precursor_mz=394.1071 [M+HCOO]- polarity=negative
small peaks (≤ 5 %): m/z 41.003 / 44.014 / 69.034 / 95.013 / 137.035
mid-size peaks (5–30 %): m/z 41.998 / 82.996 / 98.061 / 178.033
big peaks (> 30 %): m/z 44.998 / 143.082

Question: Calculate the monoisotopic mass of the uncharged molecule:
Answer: 349.1096
Question: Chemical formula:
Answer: C16H19N3O4S
Question: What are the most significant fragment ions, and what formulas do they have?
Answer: 178.033 C9H8NOS-; 143.082 C6H11N2O2-; 98.061 C5H8NO-; 82.996 C4H3S-; 41.998 CNO-
Question: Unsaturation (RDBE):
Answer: 9
Question: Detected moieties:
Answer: amide, alcohol, piperidine, thiophene
Question: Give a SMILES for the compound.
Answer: Cc1oc(-c2cccs2)nc1CC(=O)N1CCC(O)(C(N)=O)CC1
Question: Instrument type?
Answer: Orbitrap ID-X
Question: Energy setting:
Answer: NCE 60
